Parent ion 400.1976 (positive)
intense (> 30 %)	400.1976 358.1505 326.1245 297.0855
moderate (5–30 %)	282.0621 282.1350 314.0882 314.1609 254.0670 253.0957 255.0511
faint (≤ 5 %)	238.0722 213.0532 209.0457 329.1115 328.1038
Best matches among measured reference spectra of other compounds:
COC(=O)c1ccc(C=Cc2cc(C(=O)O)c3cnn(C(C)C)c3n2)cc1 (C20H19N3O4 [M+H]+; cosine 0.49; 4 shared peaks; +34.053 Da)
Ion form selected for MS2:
[M+H]+
Exact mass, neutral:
399.1907
Top-ranked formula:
C20H25N5O4
Identify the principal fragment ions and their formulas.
358.1505 C17H20N5O4+; 326.1245 C16H16N5O3+; 282.1350 C15H16N5O+
What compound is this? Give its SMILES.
CCC1C(=O)N(C)c2cnc(Nc3ccc(C(=O)O)cc3OC)nc2N1C(C)C
Which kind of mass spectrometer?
Orbitrap ID-X, MSn scans merged into one pseudo-MS2
CE:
stepped or merged NCE 20/40/45/60
